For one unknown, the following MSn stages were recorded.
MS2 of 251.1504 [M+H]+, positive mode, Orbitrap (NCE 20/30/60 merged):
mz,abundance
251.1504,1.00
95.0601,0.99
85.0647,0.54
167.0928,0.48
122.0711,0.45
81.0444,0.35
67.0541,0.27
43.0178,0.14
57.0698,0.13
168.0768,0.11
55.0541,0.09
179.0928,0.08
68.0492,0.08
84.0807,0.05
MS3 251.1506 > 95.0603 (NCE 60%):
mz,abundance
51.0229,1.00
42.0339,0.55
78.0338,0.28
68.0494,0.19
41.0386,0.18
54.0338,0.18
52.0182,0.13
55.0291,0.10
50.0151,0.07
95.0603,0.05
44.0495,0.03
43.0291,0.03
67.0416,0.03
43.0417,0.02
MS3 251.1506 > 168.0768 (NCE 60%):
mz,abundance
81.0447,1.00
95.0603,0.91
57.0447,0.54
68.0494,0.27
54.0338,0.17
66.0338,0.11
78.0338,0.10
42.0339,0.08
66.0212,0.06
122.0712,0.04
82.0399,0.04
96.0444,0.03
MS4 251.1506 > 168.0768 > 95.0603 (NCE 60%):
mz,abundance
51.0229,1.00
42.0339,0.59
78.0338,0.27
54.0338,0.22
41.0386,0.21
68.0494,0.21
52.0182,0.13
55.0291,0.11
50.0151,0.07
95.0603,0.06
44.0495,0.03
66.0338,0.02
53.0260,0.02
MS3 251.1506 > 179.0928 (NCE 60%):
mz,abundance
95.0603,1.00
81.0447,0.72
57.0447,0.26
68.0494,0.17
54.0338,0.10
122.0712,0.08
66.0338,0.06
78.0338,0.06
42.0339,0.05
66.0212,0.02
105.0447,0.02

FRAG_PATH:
C12H19N4O2+ -(C7H12N2O2)-> C5H7N2+
C12H19N4O2+ -(C4H8O)-> C8H11N4O+
FORMULA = C12H18N4O2
SMILES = CNc1nc(C)cc(C(=O)NCC2CCCO2)n1
